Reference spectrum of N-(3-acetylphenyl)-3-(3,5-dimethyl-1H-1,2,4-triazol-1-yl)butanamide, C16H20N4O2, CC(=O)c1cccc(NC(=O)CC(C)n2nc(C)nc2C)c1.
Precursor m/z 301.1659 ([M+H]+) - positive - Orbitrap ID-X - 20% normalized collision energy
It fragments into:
301.166 999
204.102 319
166.097 373
162.091 45
162.055 161
98.071 654
69.033 24
